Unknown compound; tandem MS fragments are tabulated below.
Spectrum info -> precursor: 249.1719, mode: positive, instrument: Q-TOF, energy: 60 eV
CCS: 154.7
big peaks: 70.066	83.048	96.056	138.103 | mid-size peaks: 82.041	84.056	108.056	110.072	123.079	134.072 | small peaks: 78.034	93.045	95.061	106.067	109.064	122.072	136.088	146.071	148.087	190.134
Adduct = [M+H]+
Formula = C13H20N4O
Smiles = CC(=O)N1CCCC1c1nnc2n1CCCCC2
